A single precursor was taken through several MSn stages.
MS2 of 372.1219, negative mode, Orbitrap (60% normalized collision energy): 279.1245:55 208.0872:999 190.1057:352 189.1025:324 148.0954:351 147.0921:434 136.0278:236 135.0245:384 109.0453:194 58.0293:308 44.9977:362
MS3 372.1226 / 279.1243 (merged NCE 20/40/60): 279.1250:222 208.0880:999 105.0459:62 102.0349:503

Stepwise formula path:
C18H19ClN5O2-, minus C2H4ClNO gives C16H15N4O-
Adduct: [M+Cl]-
Formula: C18H19N5O2
Smiles: CNC(=O)NCCC(=O)Nc1ccc(-n2ncc3ccccc32)cc1
